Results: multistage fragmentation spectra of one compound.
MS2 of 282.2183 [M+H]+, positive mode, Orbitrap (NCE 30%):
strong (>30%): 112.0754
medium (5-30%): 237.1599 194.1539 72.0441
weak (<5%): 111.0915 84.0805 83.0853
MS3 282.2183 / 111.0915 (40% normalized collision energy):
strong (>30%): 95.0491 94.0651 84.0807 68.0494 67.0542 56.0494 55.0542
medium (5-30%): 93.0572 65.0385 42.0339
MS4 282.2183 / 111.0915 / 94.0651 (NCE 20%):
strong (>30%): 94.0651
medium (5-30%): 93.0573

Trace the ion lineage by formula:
C15H28N3O2+, minus C9H17NO2 gives C6H11N2+, minus H3N gives C6H8N+
From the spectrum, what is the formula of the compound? C15H27N3O2
Write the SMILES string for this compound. CN(C)C(=O)N1CCC(C(=O)NC2CCCCC2)CC1
